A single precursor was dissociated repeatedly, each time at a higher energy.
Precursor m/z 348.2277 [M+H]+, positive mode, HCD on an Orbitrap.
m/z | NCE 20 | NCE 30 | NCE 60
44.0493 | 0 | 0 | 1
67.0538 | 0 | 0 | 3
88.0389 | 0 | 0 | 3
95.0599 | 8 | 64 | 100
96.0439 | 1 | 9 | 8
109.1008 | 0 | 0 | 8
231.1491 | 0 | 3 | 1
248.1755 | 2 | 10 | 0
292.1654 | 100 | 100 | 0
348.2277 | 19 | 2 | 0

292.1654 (C15H22N3O3+) is most intense at low collision energy but is overtaken by 95.0599 (C5H7N2+) at high collision energy.
Fragments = 292.1654 C15H22N3O3+; 248.1755 C14H22N3O+; 95.0599 C5H7N2+
Formula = C19H29N3O3
Smiles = CC(NC(=O)OC(C)(C)C)C1CCC(C(=O)Nc2ccncc2)CC1
